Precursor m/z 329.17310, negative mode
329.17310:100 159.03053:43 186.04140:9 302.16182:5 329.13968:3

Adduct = [M-H]-
Candidate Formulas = C16H22N6O2 (-0.1 ppm), C13H26ClF3N4 (+1.7 ppm), C21H27FS (-4.2 ppm), C15H26F4O3 (-4.3 ppm); 16 CHNOPSFCl formulas within 5 ppm
Formula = C16H22N6O2
Fragments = 302.16182 C15H20N5O2-; 186.04140 C8H4N5O-
Groups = methoxy, urea, piperidine, pyrazole, pyrimidine
Smiles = O=C(Nc1cnn(-c2ncccn2)c1)N1CCC(C)(COC)CC1
Instrument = Orbitrap ID-X
Collision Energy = NCE 20/45/60 merged
